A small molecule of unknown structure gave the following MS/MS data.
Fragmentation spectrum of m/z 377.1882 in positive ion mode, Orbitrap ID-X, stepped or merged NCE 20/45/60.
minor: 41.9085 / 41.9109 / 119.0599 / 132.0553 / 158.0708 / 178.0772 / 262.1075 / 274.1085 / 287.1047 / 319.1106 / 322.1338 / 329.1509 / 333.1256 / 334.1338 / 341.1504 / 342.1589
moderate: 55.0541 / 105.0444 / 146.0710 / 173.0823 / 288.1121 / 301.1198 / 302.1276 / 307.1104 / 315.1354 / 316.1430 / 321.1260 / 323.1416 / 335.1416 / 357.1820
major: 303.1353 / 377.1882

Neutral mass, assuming [M+H]+: 377.1882 - 1.0073 = 376.1809 Da.
Mass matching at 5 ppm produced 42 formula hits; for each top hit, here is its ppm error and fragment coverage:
C15H28F4N2O2S +0.4 ppm, 89%
C21H21FN6 -0.7 ppm, 97%
C13H25FN8O2S +1.1 ppm, 89%
Since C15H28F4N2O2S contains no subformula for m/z 146.0710, and C21H21FN6 yields C8H8N3+, the latter is preferred.
Consensus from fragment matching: C21H21FN6 (-0.7 ppm error, RDBE 14).
Assigned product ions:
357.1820 C21H21N6+, loss of hydrogen fluoride (FH)
323.1416 C17H16FN6+, loss of C4H6
315.1354 C18H15N6+, loss of C3H7F
307.1104 C16H12FN6+, loss of C5H10
303.1353 C17H15N6+, loss of C4H7F
302.1276 C17H14N6+, loss of C4H8F
173.0823 C9H9N4+, loss of C12H13FN2
Annotation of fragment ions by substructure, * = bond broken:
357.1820 *c1c(Nc2ccc(-c3cn(C)cn3)cn2)cc2c(ncn2CC2CC2)c1C
323.1416 *n1cnc2c(C)c(F)c(Nc3ccc(-c4cn(C)cn4)cn3)cc21
315.1354 *Cn1cnc2c(C)c(*)c(Nc3ccc(-c4cn(C)cn4)cn3)cc21
303.1353 *c1c(Nc2ccc(-c3cn(C)cn3)cn2)cc2c(ncn2*)c1C
The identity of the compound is n1(C)cnc(-c2ccc(Nc3cc4c(ncn4CC4CC4)c(C)c3F)nc2)c1, formula C21H21FN6.
